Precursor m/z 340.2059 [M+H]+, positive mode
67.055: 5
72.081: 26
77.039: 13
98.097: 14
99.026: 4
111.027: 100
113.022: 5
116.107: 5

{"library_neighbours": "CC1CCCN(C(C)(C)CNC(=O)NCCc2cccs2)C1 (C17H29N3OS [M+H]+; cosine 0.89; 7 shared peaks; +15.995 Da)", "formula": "C17H29N3O2S", "smiles": "N(CC(C)(C)N1CC(C)OC(C)C1)C(=O)NCCc1cccs1", "name": "1-[2-(2,6-dimethylmorpholin-4-yl)-2-methylpropyl]-3-[2-(thiophen-2-yl)ethyl]urea", "instrument": "Bruker timsTOF Pro 2", "collision_energy": "60 eV", "ccs": "181.1"}
